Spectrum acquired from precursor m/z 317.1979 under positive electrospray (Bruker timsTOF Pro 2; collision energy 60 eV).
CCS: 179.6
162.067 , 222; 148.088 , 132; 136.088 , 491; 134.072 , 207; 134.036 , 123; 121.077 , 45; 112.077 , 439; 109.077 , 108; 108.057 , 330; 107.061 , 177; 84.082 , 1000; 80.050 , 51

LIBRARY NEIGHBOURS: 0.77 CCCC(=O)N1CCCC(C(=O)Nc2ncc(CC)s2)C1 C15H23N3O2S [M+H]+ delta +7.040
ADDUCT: [M+H]+
FORMULA: C17H24N4O2
RDBE: 8
SMILES: CCCC(=O)N1CCCC(C(=O)Nc2cnc(C3CC3)nc2)C1
